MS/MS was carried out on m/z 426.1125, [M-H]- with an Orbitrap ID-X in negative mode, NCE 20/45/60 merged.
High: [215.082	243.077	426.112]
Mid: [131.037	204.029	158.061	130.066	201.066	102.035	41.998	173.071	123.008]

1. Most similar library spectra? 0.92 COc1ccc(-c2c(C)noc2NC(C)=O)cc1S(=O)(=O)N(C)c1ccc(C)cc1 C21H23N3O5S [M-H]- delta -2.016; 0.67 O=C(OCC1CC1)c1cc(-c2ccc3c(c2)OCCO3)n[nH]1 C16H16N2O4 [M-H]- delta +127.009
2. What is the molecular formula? C21H21N3O5S
3. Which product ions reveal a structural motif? 41.998 = cyanate
4. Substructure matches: amide; methoxy; aniline nitrogen; sulfonamide; benzene ring
5. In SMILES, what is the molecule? COc1ccc(-c2c(C)noc2NC(C)=O)cc1S(=O)(=O)N1CCc2ccccc21
6. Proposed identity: N-{4-[3-(2,3-DIHYDRO-1H-INDOLE-1-SULFONYL)-4-METHOXYPHENYL]-3-METHYL-1,2-OXAZOL-5-YL}ACETAMIDE
